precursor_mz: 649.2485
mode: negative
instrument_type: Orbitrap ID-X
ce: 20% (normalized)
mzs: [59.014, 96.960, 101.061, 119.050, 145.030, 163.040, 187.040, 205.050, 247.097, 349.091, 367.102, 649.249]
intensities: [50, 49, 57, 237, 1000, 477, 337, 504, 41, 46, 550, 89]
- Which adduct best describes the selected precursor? [M-H]-
- Formula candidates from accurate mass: C17H42F3N10O9PS (+1.7 ppm), C18H36F6N10O9 (-2.0 ppm), C32H42O14 (-2.6 ppm); 446 CHNOPSFCl formulas within 5 ppm
- Neutral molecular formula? C32H42O14
- Identify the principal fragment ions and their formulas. 367.102 C17H19O9-, 205.050 C11H9O4-, 187.040 C11H7O3-, 163.040 C9H7O3-, 145.030 C9H5O2-, 119.050 C8H7O-, 101.061 C5H9O2-, 59.014 C2H3O2-
- Key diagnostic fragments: 163.040 = coumarate; 59.014 = acetate or sugar cross-ring ion
- Ontology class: Prenol lipids / Terpene glycosides
- Annotated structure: CC(=O)OCC1(O)CCC2C(COC3OC(CO)C(O)C(O)C3OC(=O)C=Cc3ccc(O)cc3)=COC(OC(=O)CC(C)C)C21
